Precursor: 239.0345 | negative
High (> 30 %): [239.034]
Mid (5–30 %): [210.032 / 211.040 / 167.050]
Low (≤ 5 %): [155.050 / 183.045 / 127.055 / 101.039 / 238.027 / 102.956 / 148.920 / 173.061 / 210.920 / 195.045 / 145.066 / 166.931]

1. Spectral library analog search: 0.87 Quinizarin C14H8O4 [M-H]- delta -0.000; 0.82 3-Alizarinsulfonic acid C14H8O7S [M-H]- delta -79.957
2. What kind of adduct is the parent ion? [M-H]-
3. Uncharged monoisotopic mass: 240.0423
4. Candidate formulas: C14H8O4 (-2.0 ppm), C8H9N4O3P (+2.3 ppm), C6H10ClFN4O3 (-3.2 ppm), C9H8F4O3 (+3.4 ppm), C9H17ClOS2 (+3.5 ppm); 12 CHNOPSFCl formulas within 5 ppm
5. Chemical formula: C14H8O4
6. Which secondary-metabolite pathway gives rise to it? Polyketides > Polycyclic aromatic polyketides
7. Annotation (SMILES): Oc1c(O)ccc2c1C(=O)c1ccccc1C2=O
8. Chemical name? Alizarin
9. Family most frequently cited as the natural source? Rubiaceae
10. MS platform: Orbitrap ID-X
11. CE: NCE 20/60 merged
